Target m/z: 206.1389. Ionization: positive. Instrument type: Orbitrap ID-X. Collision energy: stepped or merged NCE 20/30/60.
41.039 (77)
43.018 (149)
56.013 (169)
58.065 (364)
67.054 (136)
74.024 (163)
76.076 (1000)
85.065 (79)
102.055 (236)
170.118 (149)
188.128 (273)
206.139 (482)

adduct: [M+H]+
formula: C9H19NO4
precursor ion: C9H20NO4+
rdbe: 1
smiles: OC(C(=O)NCCCO)C(C)(C)CO
